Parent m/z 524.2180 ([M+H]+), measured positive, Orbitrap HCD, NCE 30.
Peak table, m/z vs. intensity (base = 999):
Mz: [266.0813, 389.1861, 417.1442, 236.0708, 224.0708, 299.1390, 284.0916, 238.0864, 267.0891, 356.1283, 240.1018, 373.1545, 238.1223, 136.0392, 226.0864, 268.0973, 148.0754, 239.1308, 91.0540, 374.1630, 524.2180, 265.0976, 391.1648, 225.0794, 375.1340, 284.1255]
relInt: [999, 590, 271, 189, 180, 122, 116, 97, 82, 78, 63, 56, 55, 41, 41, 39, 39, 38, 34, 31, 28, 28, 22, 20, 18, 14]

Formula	C31H29N3O5
Smiles	COc1ccc(C2Nc3cccc(O)c3C(=O)N2Cc2ccccc2)cc1COc1ccc(NC(C)=O)cc1
